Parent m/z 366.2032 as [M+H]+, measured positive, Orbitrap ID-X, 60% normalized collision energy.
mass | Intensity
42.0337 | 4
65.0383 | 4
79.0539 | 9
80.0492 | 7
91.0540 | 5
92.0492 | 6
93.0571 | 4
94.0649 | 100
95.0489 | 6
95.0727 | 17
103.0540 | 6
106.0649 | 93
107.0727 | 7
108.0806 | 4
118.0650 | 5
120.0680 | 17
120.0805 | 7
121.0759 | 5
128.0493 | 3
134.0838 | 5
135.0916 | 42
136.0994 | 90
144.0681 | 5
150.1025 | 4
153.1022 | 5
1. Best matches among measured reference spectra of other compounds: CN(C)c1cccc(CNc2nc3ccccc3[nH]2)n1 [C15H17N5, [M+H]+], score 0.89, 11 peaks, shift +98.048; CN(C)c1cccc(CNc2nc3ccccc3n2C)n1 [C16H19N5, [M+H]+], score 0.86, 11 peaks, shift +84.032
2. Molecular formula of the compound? C19H23N7O
3. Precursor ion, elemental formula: C19H24N7O+
4. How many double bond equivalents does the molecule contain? 12
5. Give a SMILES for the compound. Cc1nnnn1C(Cc1ccccc1)C(=O)NCc1cccc(N(C)C)n1
